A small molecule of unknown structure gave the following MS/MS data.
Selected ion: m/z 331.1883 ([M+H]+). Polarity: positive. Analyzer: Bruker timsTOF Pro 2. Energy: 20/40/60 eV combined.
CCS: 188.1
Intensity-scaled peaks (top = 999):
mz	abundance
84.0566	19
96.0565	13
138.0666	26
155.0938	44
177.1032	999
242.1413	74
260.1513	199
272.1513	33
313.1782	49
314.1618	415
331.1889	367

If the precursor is [M+H]+, then M = 331.1883 - 1.0073 = 330.1810 Da.
We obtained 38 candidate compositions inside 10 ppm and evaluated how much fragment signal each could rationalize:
C16H22N6O2 +1.8 ppm, 100%
C14H27N4O3P -3.2 ppm, 100%
C11H23ClN10 +4.4 ppm, 93%
C14H21F3N6 +9.2 ppm, 93%
C16H27FN2O2S +10.0 ppm, 96%
Candidate C16H22N6O2 preferred (+1.8 ppm, RDBE 9); candidates such as C14H27N4O3P achieve the same coverage only with more heteroatom kinds.
Working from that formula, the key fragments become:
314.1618 C16H20N5O2+, loss of ammonia (H3N)
313.1782 C16H21N6O+, loss of water (H2O)
260.1513 C13H18N5O+, loss of C3H5NO
242.1413 C13H16N5+, loss of C3H7NO2
177.1032 C10H13N2O+, loss of C6H10N4O
Fragment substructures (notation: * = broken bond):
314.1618 *C(=O)CCn1ccc(NC(=O)c2cc(C3CCCCC3)n[nH]2)n1
260.1513 *n1ccc(NC(=O)c2cc(C3CCCCC3)n[nH]2)n1
177.1032 *C(=O)c1cc(C2CCCCC2)n[nH]1
In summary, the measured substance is NC(=O)CCn1ccc(NC(=O)c2cc(C3CCCCC3)n[nH]2)n1, of composition C16H22N6O2.
Positional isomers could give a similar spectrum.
